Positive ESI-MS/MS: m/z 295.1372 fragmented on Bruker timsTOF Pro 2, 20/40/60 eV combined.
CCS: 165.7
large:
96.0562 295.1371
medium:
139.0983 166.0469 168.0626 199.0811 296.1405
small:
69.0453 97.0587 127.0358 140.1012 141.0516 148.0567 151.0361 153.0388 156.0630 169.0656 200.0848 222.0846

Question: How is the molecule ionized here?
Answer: [M+H]+
Question: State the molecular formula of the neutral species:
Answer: C14H16F2N4O
Question: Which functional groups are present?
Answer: tertiary amine; benzene ring; morpholine; aryl fluoride
Question: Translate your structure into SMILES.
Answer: Cn1ncc(CN2CCOC(c3ccc(F)cc3F)C2)n1
